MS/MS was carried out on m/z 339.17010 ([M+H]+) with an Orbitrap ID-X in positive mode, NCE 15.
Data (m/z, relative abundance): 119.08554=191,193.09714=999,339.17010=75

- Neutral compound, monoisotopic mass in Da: 338.1630
- Candidate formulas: C12H23F5N2O3 (-0.2 ppm), C20H22N2O3 (-0.6 ppm), C12H26N4O5S (+1.3 ppm), C16H26F3O2P (+1.7 ppm), C17H23FN2O4 (-4.0 ppm); 21 CHNOPSFCl formulas within 5 ppm
- Formula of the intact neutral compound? C20H22N2O3
- Calculated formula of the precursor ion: C20H23N2O3+
- List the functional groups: amide; benzene ring
- Structural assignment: CNC(=O)C1CN(C(=O)Cc2cc(C)ccc2C)c2ccccc2O1
